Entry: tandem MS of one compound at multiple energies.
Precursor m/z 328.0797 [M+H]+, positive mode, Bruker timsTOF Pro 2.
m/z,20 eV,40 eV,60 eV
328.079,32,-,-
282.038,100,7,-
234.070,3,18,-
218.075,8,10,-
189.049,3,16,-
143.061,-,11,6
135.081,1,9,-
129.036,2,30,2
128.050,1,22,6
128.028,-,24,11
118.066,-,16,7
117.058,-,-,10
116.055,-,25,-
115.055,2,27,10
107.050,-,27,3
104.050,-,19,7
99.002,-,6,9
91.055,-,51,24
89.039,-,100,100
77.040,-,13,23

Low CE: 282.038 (C11H12N3O2S2+) most intense. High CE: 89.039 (C7H5+) most intense.
FORMULA	C13H17N3O3S2
SMILES	CCOCc1cccc(S(=O)(=O)N(C)c2nnc(C)s2)c1
NAME	3-(ethoxymethyl)-N-methyl-N-(5-methyl-1,3,4-thiadiazol-2-yl)benzene-1-sulfonamide
